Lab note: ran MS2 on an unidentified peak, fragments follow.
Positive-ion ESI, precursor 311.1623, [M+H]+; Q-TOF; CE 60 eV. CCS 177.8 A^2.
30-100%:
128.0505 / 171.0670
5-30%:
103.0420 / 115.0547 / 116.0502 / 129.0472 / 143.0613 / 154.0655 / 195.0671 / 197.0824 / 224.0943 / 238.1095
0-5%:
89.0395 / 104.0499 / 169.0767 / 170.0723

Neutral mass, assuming [M+H]+: 311.1623 - 1.0073 = 310.1550 Da.
Tolerance 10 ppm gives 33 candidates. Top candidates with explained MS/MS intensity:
C13H27FN2OS2 +0.5 ppm, 54%
C16H18N6O +2.6 ppm, 97%
C12H23FN2O6 +3.3 ppm, 54%
C15H22N2O5 +6.9 ppm, 74%
Selected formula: C16H18N6O (error +2.6 ppm, RDBE 11).
Peak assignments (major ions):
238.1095 C13H12N5+, loss of C3H7NO
224.0943 C12H10N5+, loss of C4H9NO
197.0824 C11H9N4+, loss of C5H10N2O
195.0671 C11H7N4+, loss of C5H12N2O
These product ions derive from OCC1CN(c2cc(-c3ccccc3)nc3ncnn23)CCN1, molecular formula C16H18N6O.
Stereochemistry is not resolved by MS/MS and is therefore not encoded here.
